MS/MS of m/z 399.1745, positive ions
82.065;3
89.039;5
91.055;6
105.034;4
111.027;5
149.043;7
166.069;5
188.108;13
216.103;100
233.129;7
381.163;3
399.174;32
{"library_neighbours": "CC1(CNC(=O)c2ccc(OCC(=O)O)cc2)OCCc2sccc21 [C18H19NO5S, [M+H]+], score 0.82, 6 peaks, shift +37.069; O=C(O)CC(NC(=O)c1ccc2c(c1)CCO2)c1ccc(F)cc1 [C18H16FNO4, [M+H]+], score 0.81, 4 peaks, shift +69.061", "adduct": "[M+H]+", "formula": "C22H26N2O3S", "precursor_ion": "C22H27N2O3S+", "smiles": "CC1(CNC(=O)c2ccc(CN3CCCCC3=O)cc2)OCCc2sccc21", "name": "N-({4-methyl-4H,6H,7H-thieno[3,2-c]pyran-4-yl}methyl)-4-[(2-oxopiperidin-1-yl)methyl]benzamide", "instrument": "Bruker timsTOF Pro 2", "collision_energy": "stepped 20/40/60 eV", "ccs": "202.1"}
